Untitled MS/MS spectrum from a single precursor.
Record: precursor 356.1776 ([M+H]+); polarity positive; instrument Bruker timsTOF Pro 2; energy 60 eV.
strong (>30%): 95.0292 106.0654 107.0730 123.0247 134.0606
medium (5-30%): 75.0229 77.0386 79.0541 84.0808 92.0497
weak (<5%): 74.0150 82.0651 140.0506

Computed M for [M+H]+: 356.1776 - 1.0073 = 355.1703
Note: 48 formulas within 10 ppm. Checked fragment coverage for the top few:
C13H22FN9S +0.1 ppm, 100%
C17H23F2N3O3 -1.2 ppm, 100%
C20H22FN3O2 +2.0 ppm, 100%
C20H25N3OS -4.3 ppm, 100%
Coverage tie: C20H22FN3O2 and C13H22FN9S. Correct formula C20H22FN3O2, mass error +2.0 ppm, RDBE 11.
Which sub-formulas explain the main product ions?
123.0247 C7H4FO+, loss of C13H19N3O
107.0730 C7H9N+, loss of C13H14FN2O2
106.0654 C7H8N+, loss of C13H15FN2O2
95.0292 C6H4F+, loss of C14H19N3O2
92.0497 C6H6N+, loss of C14H17FN2O2
84.0808 C5H10N+, loss of C15H13FN2O2; tetrahydropyridinium (piperidine type)
79.0541 C6H7+, loss of C14H16FN3O2
77.0386 C6H5+, loss of C14H18FN3O2; phenyl
75.0229 C6H3+, loss of C14H20FN3O2
Which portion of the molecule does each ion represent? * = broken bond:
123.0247 *C(=O)c1ccccc1F
107.0730 *Cc1ccc(C)nc1
106.0654 *Cc1ccc(C)nc1
95.0292 *c1ccccc1F
Final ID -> Cc1ccc(CC(=O)N2CCC(NC(=O)c3ccccc3F)CC2)cn1 | C20H22FN3O2
